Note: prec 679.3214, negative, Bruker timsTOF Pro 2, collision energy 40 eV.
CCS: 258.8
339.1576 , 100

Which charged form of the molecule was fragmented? [2M-H]-
So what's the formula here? C17H20N6O2
Major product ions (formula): 339.1576 C17H19N6O2-
Rings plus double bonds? 11
